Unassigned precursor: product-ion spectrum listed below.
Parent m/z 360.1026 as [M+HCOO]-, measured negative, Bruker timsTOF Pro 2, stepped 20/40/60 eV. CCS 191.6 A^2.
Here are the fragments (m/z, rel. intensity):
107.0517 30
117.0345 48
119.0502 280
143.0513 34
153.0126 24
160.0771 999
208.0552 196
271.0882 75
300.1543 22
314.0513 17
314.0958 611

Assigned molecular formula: C16H17N3O2S. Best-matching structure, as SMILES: Cc1cnc(CNC(=O)NC(C)c2cc3ccccc3o2)s1.
